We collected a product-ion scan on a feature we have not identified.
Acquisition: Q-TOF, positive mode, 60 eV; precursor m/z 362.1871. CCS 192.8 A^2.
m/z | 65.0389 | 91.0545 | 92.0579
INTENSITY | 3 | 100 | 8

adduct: [M+H]+
neutral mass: 361.1790
fragments: 91.0545 C7H7+
formula: C22H23N3O2
rdbe: 13
smiles: O=C(NCC1CCCO1)c1cn(Cc2ccccc2)nc1-c1ccccc1
name: 1-benzyl-N-[(oxolan-2-yl)methyl]-3-phenyl-1H-pyrazole-4-carboxamide
